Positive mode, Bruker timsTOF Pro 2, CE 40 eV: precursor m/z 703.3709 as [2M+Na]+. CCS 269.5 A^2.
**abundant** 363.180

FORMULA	C19H24N4O2
PRECURSOR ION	C38H48N8NaO4+
FRAGMENTS	363.180 C19H24N4NaO2+
